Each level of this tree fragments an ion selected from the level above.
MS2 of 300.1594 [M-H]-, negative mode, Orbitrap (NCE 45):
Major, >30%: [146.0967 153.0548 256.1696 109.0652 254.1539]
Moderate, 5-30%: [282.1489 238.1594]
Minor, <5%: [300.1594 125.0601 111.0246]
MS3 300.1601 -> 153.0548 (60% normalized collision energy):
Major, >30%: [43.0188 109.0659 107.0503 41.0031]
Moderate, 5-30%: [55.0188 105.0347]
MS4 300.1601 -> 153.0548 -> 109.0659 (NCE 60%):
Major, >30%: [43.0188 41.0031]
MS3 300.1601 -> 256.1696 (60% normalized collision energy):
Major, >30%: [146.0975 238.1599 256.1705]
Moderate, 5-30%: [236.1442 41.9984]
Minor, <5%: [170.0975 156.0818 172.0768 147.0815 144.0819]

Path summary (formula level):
C18H22NO3- -(C10H13N)-> C8H9O3- -(CO2)-> C7H9O-
C18H22NO3- -(CO2)-> C17H22NO-
FORMULA	C18H23NO3
SMILES	O=C(O)C1CCCCC1C(=O)Nc1cccc2c1CCCC2
NAME	2-(5,6,7,8-tetrahydronaphthalen-1-ylcarbamoyl)cyclohexanecarboxylic acid
